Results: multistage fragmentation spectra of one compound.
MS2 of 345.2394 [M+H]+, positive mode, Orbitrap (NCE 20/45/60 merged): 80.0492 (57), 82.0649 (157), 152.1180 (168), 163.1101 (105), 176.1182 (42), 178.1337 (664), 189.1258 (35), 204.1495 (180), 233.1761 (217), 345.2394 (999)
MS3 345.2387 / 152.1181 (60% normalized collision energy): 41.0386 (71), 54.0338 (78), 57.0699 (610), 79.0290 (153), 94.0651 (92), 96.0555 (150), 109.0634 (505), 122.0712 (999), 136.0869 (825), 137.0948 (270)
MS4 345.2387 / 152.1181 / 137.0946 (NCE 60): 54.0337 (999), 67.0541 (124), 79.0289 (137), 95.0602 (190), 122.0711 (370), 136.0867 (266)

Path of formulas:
C18H29N6O+, minus C10H15N3O gives C8H14N3+, minus CH3 gives C7H11N3+
FORMULA: C18H28N6O
SMILES: c1(CN2CCN(c3ccc(C(C)(C)C)nn3)CC2)nc(C(C)C)no1
